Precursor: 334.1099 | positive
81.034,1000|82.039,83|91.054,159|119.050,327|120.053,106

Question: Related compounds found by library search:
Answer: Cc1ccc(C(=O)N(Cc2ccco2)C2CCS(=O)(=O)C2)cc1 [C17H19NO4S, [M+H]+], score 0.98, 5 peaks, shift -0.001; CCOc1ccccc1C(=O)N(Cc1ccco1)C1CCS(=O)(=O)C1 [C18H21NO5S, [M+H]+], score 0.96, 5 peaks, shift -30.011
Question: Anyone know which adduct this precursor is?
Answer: [M+H]+
Question: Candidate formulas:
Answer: C17H19NO4S (-2.6 ppm), C9H21ClFN5O3S (-3.4 ppm), C10H19ClF3N5S (+7.3 ppm); 64 CHNOPSFCl formulas within 10 ppm
Question: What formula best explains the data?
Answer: C17H19NO4S
Question: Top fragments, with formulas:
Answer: 119.050 C8H7O+, 91.054 C7H7+, 81.034 C5H5O+
Question: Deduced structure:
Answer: Cc1ccccc1C(=O)N(Cc1ccco1)C1CCS(=O)(=O)C1
Question: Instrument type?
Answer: Bruker timsTOF Pro 2
Question: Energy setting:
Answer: 40 eV
Question: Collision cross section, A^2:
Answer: 171.9
